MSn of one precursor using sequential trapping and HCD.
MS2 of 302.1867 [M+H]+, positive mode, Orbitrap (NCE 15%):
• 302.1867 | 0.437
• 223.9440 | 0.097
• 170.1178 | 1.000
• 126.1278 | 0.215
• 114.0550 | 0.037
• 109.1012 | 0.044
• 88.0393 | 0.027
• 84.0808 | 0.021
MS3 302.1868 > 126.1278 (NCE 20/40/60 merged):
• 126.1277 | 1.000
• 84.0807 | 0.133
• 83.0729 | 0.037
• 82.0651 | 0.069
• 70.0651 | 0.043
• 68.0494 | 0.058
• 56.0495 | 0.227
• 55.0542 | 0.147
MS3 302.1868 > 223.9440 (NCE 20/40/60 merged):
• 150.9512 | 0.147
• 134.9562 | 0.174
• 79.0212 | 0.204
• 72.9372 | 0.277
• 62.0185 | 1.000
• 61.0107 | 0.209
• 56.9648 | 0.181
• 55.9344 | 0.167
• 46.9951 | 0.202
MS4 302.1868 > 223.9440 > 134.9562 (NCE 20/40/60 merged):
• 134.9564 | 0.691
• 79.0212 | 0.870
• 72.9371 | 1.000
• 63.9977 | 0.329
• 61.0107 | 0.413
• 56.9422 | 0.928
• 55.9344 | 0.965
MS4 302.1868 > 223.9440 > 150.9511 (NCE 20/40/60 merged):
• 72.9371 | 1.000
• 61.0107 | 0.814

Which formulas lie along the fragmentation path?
C17H24N3O2+ -(C9H8N2O2)-> C8H16N+
Q: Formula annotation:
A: C17H23N3O2
Q: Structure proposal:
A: CCC1(CO)CCN(c2nc(-c3ccc(C)cc3)no2)CC1
